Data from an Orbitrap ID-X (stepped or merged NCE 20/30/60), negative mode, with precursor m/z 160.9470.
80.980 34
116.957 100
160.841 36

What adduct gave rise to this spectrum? [M-H]-. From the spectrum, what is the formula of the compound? C5H3ClO2S. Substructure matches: carboxylic acid; thiophene; aryl chloride. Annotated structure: O=C(O)c1ccc(Cl)s1.
